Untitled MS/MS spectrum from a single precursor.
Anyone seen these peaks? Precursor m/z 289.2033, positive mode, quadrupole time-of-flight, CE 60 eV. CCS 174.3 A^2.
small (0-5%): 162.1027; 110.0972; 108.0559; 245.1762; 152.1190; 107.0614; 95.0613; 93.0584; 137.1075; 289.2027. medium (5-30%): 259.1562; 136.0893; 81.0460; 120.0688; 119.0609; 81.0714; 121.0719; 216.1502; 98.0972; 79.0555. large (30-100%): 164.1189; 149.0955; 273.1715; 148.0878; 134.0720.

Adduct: [M+H]+
Neutral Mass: 288.1950
Precursor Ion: C16H25N4O+
Fragments: 273.1715 C15H21N4O+, 259.1562 C14H19N4O+, 164.1189 C9H14N3+, 148.0878 C8H10N3+, 136.0893 C7H10N3+, 134.0720 C7H8N3+, 120.0688 C7H8N2+, 81.0460 C4H5N2+
Formula: C16H24N4O
Rdbe: 7
Groups: lactam; aniline nitrogen; piperazine; pyrimidine
Smiles: CC(C)(C)c1nccc(N2CC(=O)NC3CCCCC32)n1
